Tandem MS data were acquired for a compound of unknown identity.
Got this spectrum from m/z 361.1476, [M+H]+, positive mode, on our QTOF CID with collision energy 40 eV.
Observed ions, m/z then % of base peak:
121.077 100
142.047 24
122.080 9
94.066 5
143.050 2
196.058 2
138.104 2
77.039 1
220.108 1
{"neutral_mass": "360.1398", "precursor_ion": "C18H19F2N4O2+", "fragments": "142.047 C7H6F2N+", "formula": "C18H18F2N4O2", "rdbe": "11", "groups": "amide; lactam; benzene ring; pyrazole; aryl fluoride", "smiles": "O=C(NC1CCc2[nH]ncc2C1)C1CC(=O)N(c2ccc(F)cc2F)C1"}
